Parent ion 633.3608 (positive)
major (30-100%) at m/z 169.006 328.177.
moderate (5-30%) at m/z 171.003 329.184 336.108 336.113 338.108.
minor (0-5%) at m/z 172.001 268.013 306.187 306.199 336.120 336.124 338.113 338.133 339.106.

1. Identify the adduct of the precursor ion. [2M+Na]+
2. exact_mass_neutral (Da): 305.1852
3. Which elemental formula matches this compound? C15H23N5O2
4. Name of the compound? 1-(1-methyl-1H-pyrazole-4-carbonyl)-4-(piperidine-1-carbonyl)piperazine
5. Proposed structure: Cn1cc(C(=O)N2CCN(C(=O)N3CCCCC3)CC2)cn1
6. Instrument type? Bruker timsTOF Pro 2
7. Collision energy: 40 eV
8. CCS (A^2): 246.9
